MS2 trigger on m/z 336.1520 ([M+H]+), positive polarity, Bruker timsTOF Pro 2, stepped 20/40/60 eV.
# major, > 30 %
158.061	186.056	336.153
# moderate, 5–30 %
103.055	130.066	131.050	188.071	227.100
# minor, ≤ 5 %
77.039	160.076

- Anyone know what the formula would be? C17H19F2N3O2
- Which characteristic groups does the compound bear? amide; tertiary amine; pyridine; piperazine; furan
- Candidate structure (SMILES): Cc1nc(-c2ccco2)ccc1C(=O)N1CCN(CC(F)F)CC1
